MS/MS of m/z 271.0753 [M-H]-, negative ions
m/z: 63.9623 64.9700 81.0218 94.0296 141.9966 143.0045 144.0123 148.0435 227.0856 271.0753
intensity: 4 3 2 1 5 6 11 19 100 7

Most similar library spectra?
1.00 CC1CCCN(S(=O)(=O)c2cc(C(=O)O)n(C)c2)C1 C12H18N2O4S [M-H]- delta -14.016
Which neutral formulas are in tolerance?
C11H16N2O4S (-1.8 ppm), C12H17FN2S2 (+3.2 ppm), C11H22ClFS2 (-3.6 ppm); 19 CHNOPSFCl formulas within 5 ppm
Assigned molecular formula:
C11H16N2O4S
Identify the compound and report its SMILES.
Cn1cc(S(=O)(=O)N2CCCCC2)cc1C(=O)O
Which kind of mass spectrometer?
Orbitrap ID-X
Energy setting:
30% (normalized)
